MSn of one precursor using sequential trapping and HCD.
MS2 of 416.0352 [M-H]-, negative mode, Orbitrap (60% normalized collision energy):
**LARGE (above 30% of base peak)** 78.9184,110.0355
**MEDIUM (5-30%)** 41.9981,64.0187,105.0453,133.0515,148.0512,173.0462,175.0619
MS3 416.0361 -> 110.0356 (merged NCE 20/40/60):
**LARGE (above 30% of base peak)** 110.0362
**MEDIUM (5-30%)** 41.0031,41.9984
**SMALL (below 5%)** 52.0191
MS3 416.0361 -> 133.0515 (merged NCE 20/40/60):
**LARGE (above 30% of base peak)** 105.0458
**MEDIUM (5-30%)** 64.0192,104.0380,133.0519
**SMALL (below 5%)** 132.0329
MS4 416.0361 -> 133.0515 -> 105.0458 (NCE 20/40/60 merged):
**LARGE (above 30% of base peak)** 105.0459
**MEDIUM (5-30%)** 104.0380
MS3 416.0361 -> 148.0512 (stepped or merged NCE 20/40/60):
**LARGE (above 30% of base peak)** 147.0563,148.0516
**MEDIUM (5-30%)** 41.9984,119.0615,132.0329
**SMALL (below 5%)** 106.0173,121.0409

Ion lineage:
C17H15BrN5O3- -(C11H10BrNO3)-> C6H5N4- -(N2)-> C6H5N2-
C17H15BrN5O3- -(C10H9BrN2O2)-> C7H6N3O-
- Molecular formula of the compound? C17H16BrN5O3
- What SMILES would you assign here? Cc1c(C(=O)NCC(O)c2cccc(Br)c2)cnn1-c1ccc(=O)[nH]n1
